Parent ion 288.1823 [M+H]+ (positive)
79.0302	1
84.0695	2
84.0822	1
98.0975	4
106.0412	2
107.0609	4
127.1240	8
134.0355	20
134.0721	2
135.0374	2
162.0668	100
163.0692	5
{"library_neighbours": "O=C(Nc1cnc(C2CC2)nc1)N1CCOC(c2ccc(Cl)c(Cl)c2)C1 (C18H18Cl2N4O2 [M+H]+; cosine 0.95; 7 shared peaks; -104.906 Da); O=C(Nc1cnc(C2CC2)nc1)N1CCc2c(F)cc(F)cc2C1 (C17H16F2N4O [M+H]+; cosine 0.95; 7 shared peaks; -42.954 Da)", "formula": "C15H21N5O", "fragments": "162.0668 C8H8N3O+; 134.0355 C6H4N3O+; 127.1240 C7H15N2+", "groups": "tertiary amine, urea, piperazine, pyrimidine", "smiles": "O=C(Nc1cnc(C2CC2)nc1)N1CCN(C2CC2)CC1", "instrument": "Bruker timsTOF Pro 2", "collision_energy": "40 eV", "ccs": "261.4"}
